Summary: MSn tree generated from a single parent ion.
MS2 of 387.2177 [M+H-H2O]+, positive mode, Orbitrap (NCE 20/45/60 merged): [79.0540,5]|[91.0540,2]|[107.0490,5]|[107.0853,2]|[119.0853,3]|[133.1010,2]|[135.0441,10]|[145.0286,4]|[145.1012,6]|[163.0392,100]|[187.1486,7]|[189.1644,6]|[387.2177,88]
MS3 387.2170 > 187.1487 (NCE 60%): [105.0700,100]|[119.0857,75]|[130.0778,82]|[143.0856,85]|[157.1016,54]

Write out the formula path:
C23H31O5+ -(C9H12O5)-> C14H19+
formula: C23H32O6
class: Lipids and lipid-like molecules > Fatty Acyls > Fatty acid esters
np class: Terpenoids > Sesquiterpenoids > Drimane sesquiterpenoids
name: Ustusoic acid A
smiles: CC=CC=CC=CC(=O)OC1C=C(CO)C(O)(C(=O)O)C2(C)CCCC(C)(C)C12
reported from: Aspergillus ustus
